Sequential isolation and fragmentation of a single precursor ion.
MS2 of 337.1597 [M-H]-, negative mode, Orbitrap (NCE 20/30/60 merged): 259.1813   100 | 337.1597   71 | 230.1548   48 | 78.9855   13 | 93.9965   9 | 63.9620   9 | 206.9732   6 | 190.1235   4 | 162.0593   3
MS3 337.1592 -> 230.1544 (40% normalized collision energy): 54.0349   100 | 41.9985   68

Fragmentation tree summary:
C17H25N2O3S- -(C2H5NO2S)-> C15H20NO-
- Composition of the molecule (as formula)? C17H26N2O3S
- Structure, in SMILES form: CCC(NC(=O)C1CCCN(S(C)(=O)=O)C1)c1ccc(C)cc1
